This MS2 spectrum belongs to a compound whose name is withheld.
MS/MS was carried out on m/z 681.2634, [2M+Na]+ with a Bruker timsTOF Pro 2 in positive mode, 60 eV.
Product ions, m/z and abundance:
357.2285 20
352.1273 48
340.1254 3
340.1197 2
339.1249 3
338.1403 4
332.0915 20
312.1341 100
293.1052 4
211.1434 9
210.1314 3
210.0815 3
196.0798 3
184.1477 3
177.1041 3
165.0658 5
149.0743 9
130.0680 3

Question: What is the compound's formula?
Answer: C17H19N3O4
Question: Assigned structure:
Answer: C(Cc1ccc(NC(=O)c2c(C)c(C)nn(C)c2=O)cc1)C(=O)O
